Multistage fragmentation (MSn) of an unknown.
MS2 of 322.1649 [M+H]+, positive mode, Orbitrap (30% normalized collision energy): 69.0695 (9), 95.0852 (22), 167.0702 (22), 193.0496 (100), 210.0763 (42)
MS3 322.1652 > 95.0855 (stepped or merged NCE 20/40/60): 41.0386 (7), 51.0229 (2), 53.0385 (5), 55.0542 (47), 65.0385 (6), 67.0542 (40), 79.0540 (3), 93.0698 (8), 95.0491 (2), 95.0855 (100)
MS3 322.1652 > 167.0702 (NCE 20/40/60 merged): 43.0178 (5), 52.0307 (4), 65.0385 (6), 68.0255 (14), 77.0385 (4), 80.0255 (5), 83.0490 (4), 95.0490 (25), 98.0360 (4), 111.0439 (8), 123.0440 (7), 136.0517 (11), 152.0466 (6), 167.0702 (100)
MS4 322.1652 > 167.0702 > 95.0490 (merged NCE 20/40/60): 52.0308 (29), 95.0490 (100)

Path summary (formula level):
C17H24NO5+ -(C10H13NO5)-> C7H11+
C17H24NO5+ -(C8H13NO2)-> C9H11O3+ -(C3H4O2)-> C6H7O+
Q: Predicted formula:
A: C17H23NO5
Q: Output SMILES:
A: COc1cc(C(=O)NC2CCOC(C)(C)C2)cc2c1OCCO2
